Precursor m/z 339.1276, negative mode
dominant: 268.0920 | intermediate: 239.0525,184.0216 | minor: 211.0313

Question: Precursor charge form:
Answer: [M-H]-
Question: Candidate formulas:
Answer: C18H20N4OS (-2.7 ppm), C13H23F2N2O4P (-4.3 ppm), C14H22F2O7 (+4.5 ppm), C16H27Cl2FO2 (-6.9 ppm), C21H24S2 (+8.6 ppm); 58 CHNOPSFCl formulas within 10 ppm
Question: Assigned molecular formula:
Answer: C18H20N4OS
Question: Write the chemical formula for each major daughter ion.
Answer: 268.0920 C15H14N3S-
Question: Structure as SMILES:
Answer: CCNC(=O)CN(CC)c1ncnc2sc(-c3ccccc3)cc12
Question: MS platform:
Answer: Bruker timsTOF Pro 2
Question: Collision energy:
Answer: 20/40/60 eV combined
Question: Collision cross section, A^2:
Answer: 180.9
